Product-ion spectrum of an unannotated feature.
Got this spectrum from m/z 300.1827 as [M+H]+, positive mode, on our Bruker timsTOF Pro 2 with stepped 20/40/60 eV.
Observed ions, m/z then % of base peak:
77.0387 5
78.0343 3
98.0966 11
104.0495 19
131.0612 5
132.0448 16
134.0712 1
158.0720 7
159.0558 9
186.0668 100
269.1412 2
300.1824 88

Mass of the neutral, [M+H]+ basis: 300.1827 - 1.0073 = 299.1754 Da
Accurate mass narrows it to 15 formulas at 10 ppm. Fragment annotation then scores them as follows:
C8H23ClFN9 +1.8 ppm, 78%
C16H21N5O +2.7 ppm, 100%
C8H25N7O3S +4.9 ppm, 72%
C11H21F4N5 +7.1 ppm, 78%
The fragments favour C16H21N5O (+2.7 ppm; RDBE 9).
Fragment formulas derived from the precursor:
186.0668 C10H8N3O+, loss of C6H14N2
158.0720 C9H8N3+, loss of C7H14N2O
132.0448 C8H6NO+, loss of C8H16N4
104.0495 C7H6N+, loss of C9H16N4O
98.0966 C6H12N+, loss of C10H10N4O
The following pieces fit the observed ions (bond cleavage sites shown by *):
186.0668 *C(=O)c1ccc(-n2cncn2)cc1C
158.0720 *c1ccc(-n2cncn2)cc1C
132.0448 *NC(=O)c1ccc(*)cc1C
98.0966 *C1CCN(C)CC1
Identified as 2-methyl-N-(1-methylpiperidin-4-yl)-4-(1H-1,2,4-triazol-1-yl)benzamide (C16H21N5O); SMILES: Cc1cc(-n2cncn2)ccc1C(=O)NC1CCN(C)CC1
